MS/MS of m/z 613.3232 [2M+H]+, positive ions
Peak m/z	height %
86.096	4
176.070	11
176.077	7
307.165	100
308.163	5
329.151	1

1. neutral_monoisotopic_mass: 306.1580
2. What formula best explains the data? C16H22N2O4
3. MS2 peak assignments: 307.165 C16H23N2O4+, 176.070 C10H10NO2+, 86.096 C5H12N+
4. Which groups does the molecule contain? carboxylic acid, amide, benzene ring
5. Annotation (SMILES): CCCCC(NC(=O)c1cc(NC(C)=O)ccc1C)C(=O)O
6. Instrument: Bruker timsTOF Pro 2
7. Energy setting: 20 eV
8. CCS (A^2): 247.0
